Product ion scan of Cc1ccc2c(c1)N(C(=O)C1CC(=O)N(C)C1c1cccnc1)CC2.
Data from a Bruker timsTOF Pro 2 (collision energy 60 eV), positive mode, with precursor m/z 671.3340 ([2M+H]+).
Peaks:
108.047, 11 [C6H6NO+]
118.067, 7 [C8H8N+]
121.076, 100 [C7H9N2+]
134.095, 5
135.094, 5 [C8H11N2+]
175.090, 3 [C10H11N2O+]
177.141, 2
203.082, 10
216.101, 4
305.129, 5
336.170, 91
Collision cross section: 249.8
